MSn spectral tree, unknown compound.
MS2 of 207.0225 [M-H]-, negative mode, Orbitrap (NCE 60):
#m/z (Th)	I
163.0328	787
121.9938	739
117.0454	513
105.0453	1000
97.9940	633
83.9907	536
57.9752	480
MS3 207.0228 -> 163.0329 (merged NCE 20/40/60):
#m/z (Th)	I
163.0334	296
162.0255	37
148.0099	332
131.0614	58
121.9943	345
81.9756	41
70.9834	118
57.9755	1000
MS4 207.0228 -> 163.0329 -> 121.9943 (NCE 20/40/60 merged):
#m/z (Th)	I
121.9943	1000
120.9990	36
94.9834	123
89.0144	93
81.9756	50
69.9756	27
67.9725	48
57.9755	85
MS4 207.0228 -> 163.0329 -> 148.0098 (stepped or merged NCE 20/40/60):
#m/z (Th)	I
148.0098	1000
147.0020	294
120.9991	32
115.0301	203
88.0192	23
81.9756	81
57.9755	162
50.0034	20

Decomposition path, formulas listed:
C9H7N2O2S- -(CO2)-> C8H7N2S- -(C3H5)-> C5H2N2S-
C9H7N2O2S- -(CO2)-> C8H7N2S- -(CH3)-> C7H4N2S-
{"formula": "C9H8N2O2S", "smiles": "O=C(O)c1c(C2CC2)nc2sccn12"}
